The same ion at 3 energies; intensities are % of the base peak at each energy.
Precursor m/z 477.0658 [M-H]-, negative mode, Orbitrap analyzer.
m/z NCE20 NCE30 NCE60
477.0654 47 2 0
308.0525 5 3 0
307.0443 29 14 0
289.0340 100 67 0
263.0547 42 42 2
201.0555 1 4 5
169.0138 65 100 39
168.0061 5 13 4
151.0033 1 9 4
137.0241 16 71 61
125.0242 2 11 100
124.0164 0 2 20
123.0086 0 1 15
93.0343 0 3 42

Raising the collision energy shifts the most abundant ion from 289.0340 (C14H9O7-) to 125.0242 (C6H5O3-).
Q: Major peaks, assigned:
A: 307.0443 C14H11O8-, 289.0340 C14H9O7-, 263.0547 C13H11O6-, 169.0138 C7H5O5-, 168.0061 C7H4O5-, 137.0241 C7H5O3-, 125.0242 C6H5O3-, 124.0164 C6H4O3-
Q: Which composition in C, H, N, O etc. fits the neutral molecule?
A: C21H18O13
Q: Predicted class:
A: Benzenoids > Benzene and substituted derivatives > Benzoic acids and derivatives
Q: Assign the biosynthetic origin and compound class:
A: Shikimates and Phenylpropanoids > Phenolic acids (C6-C1) > Gallotannins
Q: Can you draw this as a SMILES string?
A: C1(O)C(OC(=O)c2cc(O)c(O)c(O)c2)C=C(C(=O)O)CC1OC(=O)c1cc(O)c(O)c(O)c1
Q: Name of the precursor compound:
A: 3,5-Di-O-galloylshikimic acid
